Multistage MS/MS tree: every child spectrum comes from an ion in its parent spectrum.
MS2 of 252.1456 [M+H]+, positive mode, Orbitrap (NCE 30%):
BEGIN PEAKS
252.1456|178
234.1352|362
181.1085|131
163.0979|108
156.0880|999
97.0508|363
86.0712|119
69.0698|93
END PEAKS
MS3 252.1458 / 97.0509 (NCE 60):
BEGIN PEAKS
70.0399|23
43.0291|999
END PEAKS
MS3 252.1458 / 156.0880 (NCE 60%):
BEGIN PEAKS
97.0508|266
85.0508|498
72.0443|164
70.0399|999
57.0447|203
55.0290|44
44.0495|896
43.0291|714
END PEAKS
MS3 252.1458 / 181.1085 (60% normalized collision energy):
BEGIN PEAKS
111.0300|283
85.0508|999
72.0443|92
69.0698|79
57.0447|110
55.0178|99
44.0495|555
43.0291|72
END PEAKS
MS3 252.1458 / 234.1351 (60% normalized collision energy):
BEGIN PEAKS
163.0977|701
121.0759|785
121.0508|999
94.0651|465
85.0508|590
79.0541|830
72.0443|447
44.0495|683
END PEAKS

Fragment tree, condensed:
C11H18N5O2+, minus C8H13NO2 gives C3H5N4+
C11H18N5O2+, minus C6H8O gives C5H10N5O+
C11H18N5O2+, minus C3H5NO gives C8H13N4O+
C11H18N5O2+, minus H2O gives C11H16N5O+
formula: C11H17N5O2
smiles: CNC(=O)Cn1cnc(NC(=O)CCC2CC2)n1
